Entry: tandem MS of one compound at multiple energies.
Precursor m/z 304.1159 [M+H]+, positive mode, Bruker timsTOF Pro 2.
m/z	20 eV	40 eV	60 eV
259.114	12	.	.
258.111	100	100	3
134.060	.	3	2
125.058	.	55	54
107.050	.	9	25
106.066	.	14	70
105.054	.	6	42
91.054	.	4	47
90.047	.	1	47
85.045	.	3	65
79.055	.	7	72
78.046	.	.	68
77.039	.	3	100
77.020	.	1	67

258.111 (C13H15F3NO+) is most intense at low collision energy but is overtaken by 77.039 (C6H5+) at high collision energy.
Which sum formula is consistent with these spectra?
C14H16F3NO3
Output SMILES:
CC(C)(CC(F)(F)F)C(=O)Nc1cccc(CC(=O)O)c1
